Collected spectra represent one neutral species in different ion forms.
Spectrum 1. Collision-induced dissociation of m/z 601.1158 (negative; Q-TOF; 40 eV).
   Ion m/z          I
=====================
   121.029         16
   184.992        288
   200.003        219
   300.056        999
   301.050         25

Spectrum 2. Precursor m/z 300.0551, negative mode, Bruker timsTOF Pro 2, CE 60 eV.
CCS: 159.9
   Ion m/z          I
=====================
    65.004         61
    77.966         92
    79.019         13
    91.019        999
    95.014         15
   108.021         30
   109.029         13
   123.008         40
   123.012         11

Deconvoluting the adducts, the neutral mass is 301.0615 from 601.1158 as [2M-H]-, 301.0624 from 300.0551 as [M-H]-.
{"formula": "C12H15NO6S", "fragments": "from the [M-H]- precursor, 108.021 C6H4O2-; 91.019 C6H3O-; 77.966 NO2S-; 65.004 C4HO-", "smiles": "CC(C)C(NS(=O)(=O)c1cccc2c1OCO2)C(=O)O"}
